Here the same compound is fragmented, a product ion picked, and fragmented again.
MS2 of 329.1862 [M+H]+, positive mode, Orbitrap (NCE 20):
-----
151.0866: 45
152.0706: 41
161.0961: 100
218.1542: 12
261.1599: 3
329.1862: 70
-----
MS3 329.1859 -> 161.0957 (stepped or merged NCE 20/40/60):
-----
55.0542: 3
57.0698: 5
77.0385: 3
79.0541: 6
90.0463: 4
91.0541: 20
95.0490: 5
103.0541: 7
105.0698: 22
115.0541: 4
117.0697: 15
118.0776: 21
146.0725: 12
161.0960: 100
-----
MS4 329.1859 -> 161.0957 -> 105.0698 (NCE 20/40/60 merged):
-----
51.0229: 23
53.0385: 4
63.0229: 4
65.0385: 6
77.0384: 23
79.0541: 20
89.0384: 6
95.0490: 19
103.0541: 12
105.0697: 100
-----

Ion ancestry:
C19H25N2O3+ -(C8H12N2O2)-> C11H13O+ -(C3H4O)-> C8H9+
Candidate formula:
C19H24N2O3
Candidate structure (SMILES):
CC(C)(C)c1ccc(C(=O)NCCCNC(=O)c2ccco2)cc1
